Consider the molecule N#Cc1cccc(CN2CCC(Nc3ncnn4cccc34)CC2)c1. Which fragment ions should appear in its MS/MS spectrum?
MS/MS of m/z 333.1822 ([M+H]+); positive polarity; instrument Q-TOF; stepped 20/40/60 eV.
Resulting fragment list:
strong (>30%): 116.050 [C8H6N+] 199.123 [C13H15N2+] 333.183 [C19H21N6+]
medium (5-30%): 89.039 [C7H5+] 201.114 [C11H13N4+]
Collision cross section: 181.3
